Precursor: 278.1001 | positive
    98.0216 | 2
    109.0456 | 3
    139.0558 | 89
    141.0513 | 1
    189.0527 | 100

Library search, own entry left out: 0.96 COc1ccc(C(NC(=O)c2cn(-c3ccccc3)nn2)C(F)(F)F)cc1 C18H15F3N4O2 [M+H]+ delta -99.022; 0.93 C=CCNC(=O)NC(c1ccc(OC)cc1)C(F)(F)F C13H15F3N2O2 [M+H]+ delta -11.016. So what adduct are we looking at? [M+H]+. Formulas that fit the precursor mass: C12H14F3NO3 (+0.9 ppm), C6H15F3N5O2P (+4.6 ppm), C6H17ClFN5O4 (-9.0 ppm), C10H13F6NO (+9.7 ppm); 26 CHNOPSFCl formulas within 10 ppm. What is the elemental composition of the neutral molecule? C12H14F3NO3. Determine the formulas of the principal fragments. 189.0527 C9H8F3O+. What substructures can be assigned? amide; alcohol; methoxy; benzene ring; trifluoromethyl. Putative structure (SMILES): COc1ccc(C(NC(=O)C(C)O)C(F)(F)F)cc1. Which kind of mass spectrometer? Bruker timsTOF Pro 2. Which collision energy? 40 eV. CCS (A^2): 154.5.
